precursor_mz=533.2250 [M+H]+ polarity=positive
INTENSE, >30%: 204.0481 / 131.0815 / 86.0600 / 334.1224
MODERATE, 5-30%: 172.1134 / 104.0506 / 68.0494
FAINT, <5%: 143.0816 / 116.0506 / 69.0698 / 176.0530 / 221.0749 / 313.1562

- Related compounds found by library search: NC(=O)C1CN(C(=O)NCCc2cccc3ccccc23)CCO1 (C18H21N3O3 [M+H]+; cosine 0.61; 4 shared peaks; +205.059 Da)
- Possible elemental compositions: C23H40ClF3N2O2S2 (+1.0 ppm), C20H33ClN8O7 (+3.1 ppm), C26H33FN4O5S (+4.0 ppm), C25H35ClF2N2O6 (+4.8 ppm); 207 CHNOPSFCl formulas within 5 ppm
- Elemental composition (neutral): C26H33FN4O5S
- Assign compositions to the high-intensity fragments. 204.0481 C11H10NOS+, 172.1134 C9H15FNO+, 131.0815 C5H11N2O2+, 104.0506 C4H7FNO+, 86.0600 C4H8NO+
- Key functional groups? amide; phenol; alcohol; benzene ring; pyrrolidine; thiazole
- Annotated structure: Cc1ncsc1-c1ccc(CNC(=O)C2CC(O)CN2C(=O)C(NC(=O)C2(F)CC2)C(C)(C)C)c(O)c1
- MS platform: Orbitrap ID-X
- Energy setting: stepped or merged NCE 20/30/60
